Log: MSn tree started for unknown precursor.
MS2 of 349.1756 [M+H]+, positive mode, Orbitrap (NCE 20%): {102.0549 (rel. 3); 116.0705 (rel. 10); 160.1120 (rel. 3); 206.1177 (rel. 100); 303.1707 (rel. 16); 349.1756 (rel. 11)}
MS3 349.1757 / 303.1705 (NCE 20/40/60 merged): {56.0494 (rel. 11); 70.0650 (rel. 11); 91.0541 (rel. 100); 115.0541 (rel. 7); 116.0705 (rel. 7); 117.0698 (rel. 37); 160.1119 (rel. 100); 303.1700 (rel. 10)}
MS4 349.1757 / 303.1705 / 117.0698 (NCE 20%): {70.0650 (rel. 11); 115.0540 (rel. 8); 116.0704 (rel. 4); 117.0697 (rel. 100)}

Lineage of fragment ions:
C18H25N2O5+, minus CH2O2 gives C17H23N2O3+, minus C8H14N2O3 gives C9H9+
- Candidate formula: C18H24N2O5
- Class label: Carboxylic acids and derivatives / Amino acids, peptides, and analogues
- SMILES: CC(NC(CCc1ccccc1)C(=O)O)C(=O)N1CCCC1C(=O)O
- Structure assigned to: Enalaprilat
